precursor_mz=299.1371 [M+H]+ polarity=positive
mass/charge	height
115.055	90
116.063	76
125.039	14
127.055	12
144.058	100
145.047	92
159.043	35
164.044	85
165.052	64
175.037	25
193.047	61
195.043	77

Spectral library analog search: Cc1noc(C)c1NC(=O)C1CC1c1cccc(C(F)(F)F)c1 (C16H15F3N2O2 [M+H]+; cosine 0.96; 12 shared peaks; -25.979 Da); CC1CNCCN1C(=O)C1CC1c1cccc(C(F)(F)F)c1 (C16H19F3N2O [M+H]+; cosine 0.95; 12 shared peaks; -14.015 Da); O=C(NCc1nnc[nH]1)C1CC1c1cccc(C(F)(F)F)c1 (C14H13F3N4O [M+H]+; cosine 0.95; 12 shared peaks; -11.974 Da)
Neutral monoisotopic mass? 298.1293
Formula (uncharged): C15H17F3N2O
Annotate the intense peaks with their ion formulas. 195.043 C11H6F3+, 193.047 C11H7F2O+, 159.043 C8H6F3+, 144.058 C10H8O+
Any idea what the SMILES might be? NC1CCN(C(=O)C2CC2c2cccc(C(F)(F)F)c2)C1
Instrument: Bruker timsTOF Pro 2
Energy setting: 60 eV
CCS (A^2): 170.2
